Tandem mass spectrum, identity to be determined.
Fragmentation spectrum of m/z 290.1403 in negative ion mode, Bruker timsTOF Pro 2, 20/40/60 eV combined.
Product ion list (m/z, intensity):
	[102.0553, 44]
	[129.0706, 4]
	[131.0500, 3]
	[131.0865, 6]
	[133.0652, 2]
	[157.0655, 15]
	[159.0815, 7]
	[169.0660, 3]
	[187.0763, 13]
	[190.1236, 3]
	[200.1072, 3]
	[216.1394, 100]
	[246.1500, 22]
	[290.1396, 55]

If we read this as [M-H]-, the neutral should be 290.1403 + 1.0073 = 291.1476 Da.
Q: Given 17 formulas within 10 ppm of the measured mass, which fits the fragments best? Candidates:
C16H21NO4 +1.8 ppm, 80%
C10H22N5O3P +5.3 ppm, 67%
C14H18FN5O -6.7 ppm, 65%
C9H18FN7O3 +7.1 ppm, 69%
C16H22ClN3 -9.1 ppm, 63%
The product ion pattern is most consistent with C16H21NO4 (mass error +1.8 ppm, RDBE 7).
Explaining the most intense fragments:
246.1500 C15H20NO2-, loss of carbon dioxide (CO2)
216.1394 C14H18NO-, loss of C2H2O3
187.0763 C12H11O2-, loss of C4H9NO2
159.0815 C11H11O-, loss of C5H9NO3
157.0655 C11H9O-, loss of C5H11NO3
131.0865 C10H11-, loss of C6H9NO4
102.0553 C4H8NO2-, loss of C12H12O2
Fragments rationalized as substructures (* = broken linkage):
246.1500 *CN(CC)C(=O)C1CCCOC1c1ccccc1
187.0763 *C(=O)C1CCCOC1c1ccccc1
159.0815 *C1CCCOC1c1ccccc1
102.0553 *N(CC)CC(=O)O
Compound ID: 2-[N-ethyl-1-(2-phenyloxan-3-yl)formamido]acetic acid; molecular formula C16H21NO4; SMILES CCN(CC(=O)O)C(=O)C1CCCOC1c1ccccc1
